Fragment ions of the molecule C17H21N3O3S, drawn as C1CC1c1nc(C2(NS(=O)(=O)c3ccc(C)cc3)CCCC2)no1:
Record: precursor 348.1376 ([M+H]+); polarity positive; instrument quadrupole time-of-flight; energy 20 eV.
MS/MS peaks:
109.0771[9] C6H9N2+
155.0169[8] C7H7O2S+
172.0433[4] C7H10NO2S+
177.1029[100] C10H13N2O+
238.0901[43] C12H16NO2S+
348.1389[2] C17H22N3O3S+
CCS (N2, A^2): 263.9
